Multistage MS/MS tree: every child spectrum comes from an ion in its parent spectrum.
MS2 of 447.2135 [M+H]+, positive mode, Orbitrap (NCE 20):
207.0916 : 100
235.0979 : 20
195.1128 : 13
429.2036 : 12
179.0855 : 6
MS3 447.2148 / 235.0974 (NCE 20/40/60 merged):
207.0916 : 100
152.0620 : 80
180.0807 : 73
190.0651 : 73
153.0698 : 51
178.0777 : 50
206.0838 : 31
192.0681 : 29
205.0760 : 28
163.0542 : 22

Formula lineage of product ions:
C24H27N6O3+, minus C10H16N2O3 gives C14H11N4+
Q: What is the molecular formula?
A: C24H26N6O3
Q: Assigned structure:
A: c1(-c2nn[nH]n2)ccccc1-c1ccc(Cn2c(CCC)nc(C(C)(C)O)c2C(=O)O)cc1
Q: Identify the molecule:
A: Olmesartan
